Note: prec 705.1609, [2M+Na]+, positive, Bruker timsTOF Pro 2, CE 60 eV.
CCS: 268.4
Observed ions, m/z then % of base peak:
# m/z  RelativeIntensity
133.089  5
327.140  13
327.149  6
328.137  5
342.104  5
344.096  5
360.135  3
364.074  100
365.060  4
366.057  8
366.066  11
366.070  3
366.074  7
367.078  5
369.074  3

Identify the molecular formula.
C16H20ClNO3S
What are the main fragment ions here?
133.089 C9H11N+
What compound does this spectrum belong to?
4-(5-chloro-8-methyl-1,2,3,4-tetrahydroquinoline-1-carbonyl)-1lambda6-thiane-1,1-dione
Structure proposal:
Cc1ccc(Cl)c2c1N(C(=O)C1CCS(=O)(=O)CC1)CCC2
